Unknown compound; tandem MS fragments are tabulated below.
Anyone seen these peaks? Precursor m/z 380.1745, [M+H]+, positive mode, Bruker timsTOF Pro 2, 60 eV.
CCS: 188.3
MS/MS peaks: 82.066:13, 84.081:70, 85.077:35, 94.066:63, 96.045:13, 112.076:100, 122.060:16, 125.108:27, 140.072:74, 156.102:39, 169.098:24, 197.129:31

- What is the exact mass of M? 379.1663
- Ion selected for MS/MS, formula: C19H27ClN3O3+
- Annotate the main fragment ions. 156.102 C8H14NO2+; 140.072 C7H10NO2+; 112.076 C6H10NO+; 94.066 C6H8N+; 84.081 C5H10N+
- Propose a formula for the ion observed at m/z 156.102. C8H14NO2+
- Interpret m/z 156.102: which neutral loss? C11H13ClN2O
- Any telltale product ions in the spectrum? 84.081 = tetrahydropyridinium (piperidine type)
- Top-ranked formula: C19H26ClN3O3
- Sum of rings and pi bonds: 8
- Groups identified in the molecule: amide; lactam; tertiary amine; benzene ring; piperazine; aryl chloride
- Propose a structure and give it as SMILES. CN1CCC(C(=O)N2CCN(CCOc3ccc(Cl)cc3)CC2)CC1=O
